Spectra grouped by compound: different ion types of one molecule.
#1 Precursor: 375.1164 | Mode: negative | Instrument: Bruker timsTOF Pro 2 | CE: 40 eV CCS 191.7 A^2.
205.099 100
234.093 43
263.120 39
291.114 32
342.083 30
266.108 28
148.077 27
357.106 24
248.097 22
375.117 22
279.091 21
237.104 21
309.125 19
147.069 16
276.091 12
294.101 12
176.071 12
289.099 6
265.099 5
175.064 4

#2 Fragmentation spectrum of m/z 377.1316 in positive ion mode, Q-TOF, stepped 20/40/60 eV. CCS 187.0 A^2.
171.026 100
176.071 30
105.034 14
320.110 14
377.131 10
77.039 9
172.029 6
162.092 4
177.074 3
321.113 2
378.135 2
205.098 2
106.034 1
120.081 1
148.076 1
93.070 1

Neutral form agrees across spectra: 376.1237 from 375.1164 as [M-H]-; 376.1243 from 377.1316 as [M+H]+.
Suggest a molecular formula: C19H18F2N2O4
Give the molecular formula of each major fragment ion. from the [M-H]- precursor, 342.083 C18H12F2N2O3-; 291.114 C18H15N2O2-; 263.120 C17H15N2O-; 205.099 C11H13N2O2-; 148.077 C9H10NO-
Deduced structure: CN(Cc1ccc2c(c1)OC(F)(F)O2)C(=O)c1cc2c([nH]c1=O)CCCC2
